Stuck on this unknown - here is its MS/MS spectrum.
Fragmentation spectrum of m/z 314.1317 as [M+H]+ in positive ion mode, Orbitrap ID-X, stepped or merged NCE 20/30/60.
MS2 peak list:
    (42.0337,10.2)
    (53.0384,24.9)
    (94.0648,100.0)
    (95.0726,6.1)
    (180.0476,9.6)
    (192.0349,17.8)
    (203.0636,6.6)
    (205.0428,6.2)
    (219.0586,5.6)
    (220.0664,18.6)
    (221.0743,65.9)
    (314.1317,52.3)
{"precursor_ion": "C17H20N3OS+", "formula": "C17H19N3OS", "rdbe": "10", "groups": "thiophene, pyrimidine", "smiles": "Cc1ccc(C)n1-n1c(C)nc2sc3c(c2c1=O)CCCC3"}
